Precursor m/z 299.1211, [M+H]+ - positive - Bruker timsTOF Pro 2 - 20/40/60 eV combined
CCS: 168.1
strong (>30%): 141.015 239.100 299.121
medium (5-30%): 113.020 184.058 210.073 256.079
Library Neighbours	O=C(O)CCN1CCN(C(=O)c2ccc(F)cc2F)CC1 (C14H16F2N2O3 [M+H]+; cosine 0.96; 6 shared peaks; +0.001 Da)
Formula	C14H16F2N2O3
Fragments	256.079 C12H12F2NO3+, 239.100 C12H13F2N2O+, 210.073 C11H10F2NO+, 141.015 C7H3F2O+, 113.020 C6H3F2+
Neutral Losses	C2H4O2 (acetic acid) to 239.100
Smiles	O=C(O)CCN1CCN(C(=O)c2c(F)cccc2F)CC1
Name	3-[4-(2,6-difluorobenzoyl)piperazin-1-yl]propanoic acid
